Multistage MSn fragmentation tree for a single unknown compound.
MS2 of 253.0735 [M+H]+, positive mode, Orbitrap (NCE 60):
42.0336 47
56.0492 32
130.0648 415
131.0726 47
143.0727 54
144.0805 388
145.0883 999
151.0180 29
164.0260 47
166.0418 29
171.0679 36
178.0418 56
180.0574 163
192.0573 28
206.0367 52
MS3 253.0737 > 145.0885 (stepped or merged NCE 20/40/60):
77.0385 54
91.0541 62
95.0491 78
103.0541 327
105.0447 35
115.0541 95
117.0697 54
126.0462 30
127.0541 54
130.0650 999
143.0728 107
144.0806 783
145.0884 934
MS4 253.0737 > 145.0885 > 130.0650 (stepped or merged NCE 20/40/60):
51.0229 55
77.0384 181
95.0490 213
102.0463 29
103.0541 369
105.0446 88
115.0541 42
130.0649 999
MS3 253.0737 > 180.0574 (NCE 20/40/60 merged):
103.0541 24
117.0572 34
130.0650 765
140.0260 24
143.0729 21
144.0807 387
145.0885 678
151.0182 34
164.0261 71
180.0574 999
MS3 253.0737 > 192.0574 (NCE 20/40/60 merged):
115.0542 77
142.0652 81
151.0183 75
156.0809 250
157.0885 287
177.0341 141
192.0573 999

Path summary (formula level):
C12H14ClN2O2+ -(C2H3ClNO2)-> C10H11N+ -(CH3)-> C9H8N+
C12H14ClN2O2+ -(C2H3NO2)-> C10H11ClN+
C12H14ClN2O2+ -(CH3NO2)-> C11H11ClN+
Give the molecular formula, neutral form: C12H13ClN2O2. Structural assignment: O=C1Nc2ccc(Cl)cc2C2(CCNCC2)O1.
